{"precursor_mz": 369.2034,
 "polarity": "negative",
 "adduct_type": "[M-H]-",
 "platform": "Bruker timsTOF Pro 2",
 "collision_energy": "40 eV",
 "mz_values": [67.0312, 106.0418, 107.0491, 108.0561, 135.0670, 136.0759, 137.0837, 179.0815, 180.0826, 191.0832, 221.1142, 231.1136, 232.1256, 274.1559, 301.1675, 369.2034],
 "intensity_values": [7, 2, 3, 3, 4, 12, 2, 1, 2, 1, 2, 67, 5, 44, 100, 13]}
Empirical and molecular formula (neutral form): C19H26N6O2
Enter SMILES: CC(C)c1cc(C(=O)N2CCC(N(C)Cc3nccc(N)n3)C2)cc(O)n1
Molecule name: 4-(3-{[(4-aminopyrimidin-2-yl)methyl](methyl)amino}pyrrolidine-1-carbonyl)-6-(propan-2-yl)pyridin-2-ol
